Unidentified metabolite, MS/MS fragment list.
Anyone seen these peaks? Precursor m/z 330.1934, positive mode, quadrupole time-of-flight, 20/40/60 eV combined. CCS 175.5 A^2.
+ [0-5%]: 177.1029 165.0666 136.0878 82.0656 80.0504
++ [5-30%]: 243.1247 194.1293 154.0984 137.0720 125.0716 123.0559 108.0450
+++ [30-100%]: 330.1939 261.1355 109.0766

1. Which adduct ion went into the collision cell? [M+H]+
2. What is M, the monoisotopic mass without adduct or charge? 329.1852
3. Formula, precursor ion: C17H24N5O2+
4. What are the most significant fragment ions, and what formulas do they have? 261.1355 C13H17N4O2+, 243.1247 C13H15N4O+, 194.1293 C10H16N3O+, 137.0720 C7H9N2O+, 125.0716 C6H9N2O+, 123.0559 C6H7N2O+, 109.0766 C6H9N2+, 108.0450 C6H6NO+
5. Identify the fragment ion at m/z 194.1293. C10H16N3O+
6. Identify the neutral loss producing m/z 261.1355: C4H7N
7. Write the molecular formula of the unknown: C17H23N5O2
8. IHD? 9
9. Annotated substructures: amide, secondary amine, pyridine, pyrrolidine, pyrazole
10. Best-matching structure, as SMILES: Cc1cc(C)n(CC(=O)NCc2ccncc2OC2CCNC2)n1
11. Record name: 2-(3,5-dimethyl-1H-pyrazol-1-yl)-N-({3-[(3S)-pyrrolidin-3-yloxy]pyridin-4-yl}methyl)acetamide
